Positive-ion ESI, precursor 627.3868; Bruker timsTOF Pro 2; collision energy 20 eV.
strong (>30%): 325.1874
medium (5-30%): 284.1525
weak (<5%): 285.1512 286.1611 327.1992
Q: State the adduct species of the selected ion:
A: [2M+Na]+
Q: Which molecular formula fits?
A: C18H26N2O2
Q: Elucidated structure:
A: Cc1ccc(CNC(=O)CNC2CC2)c(OC2CCCC2)c1
